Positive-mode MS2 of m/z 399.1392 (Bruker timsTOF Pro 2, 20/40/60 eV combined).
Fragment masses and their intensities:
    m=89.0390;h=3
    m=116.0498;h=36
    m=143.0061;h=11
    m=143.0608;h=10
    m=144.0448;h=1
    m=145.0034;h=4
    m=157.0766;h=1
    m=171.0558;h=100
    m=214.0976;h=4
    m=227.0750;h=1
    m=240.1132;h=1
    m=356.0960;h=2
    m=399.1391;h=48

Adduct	[M+H]+
Fragments	214.0976 C12H12N3O+; 171.0558 C10H7N2O+; 143.0608 C9H7N2+; 143.0061 C7H5ClF+; 116.0498 C8H6N+
Formula	C21H20ClFN4O
Groups	amide; tertiary amine; benzene ring; piperazine; imidazole; aryl fluoride; aryl chloride
Smiles	O=C(c1cncn1-c1ccccc1)N1CCN(Cc2c(F)cccc2Cl)CC1
